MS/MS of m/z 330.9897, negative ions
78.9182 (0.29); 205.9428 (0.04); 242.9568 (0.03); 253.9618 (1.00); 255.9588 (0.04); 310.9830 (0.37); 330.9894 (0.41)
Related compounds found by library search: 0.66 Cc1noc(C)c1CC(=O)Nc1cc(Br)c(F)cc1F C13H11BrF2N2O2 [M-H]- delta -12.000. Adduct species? [M-H]-. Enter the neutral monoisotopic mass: 331.9972. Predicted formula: C12H11BrF2N2O2. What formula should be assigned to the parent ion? C12H10BrF2N2O2-. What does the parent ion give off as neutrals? FH (hydrogen fluoride) to 310.9830. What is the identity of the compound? N1-(5-bromo-2,4-difluorophenyl)-N'1-methylcyclopropane-1,1-dicarboxamide. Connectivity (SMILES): O=C(Nc1cc(Br)c(F)cc1F)C1(C(=O)NC)CC1. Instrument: Bruker timsTOF Pro 2. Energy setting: 20 eV. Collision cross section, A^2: 172.2.
